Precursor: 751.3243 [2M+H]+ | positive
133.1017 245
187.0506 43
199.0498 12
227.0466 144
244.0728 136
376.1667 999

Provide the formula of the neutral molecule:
C22H21N3O3
Determine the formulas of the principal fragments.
376.1667 C22H22N3O3+; 244.0728 C12H10N3O3+; 227.0466 C12H7N2O3+; 187.0506 C10H7N2O2+; 133.1017 C10H13+
Suggested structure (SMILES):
Cc1ccc(C)c(C(C)NC(=O)Cn2cnc3c(oc4ccccc43)c2=O)c1
Which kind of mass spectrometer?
Bruker timsTOF Pro 2
CE:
stepped 20/40/60 eV
CCS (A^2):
259.7
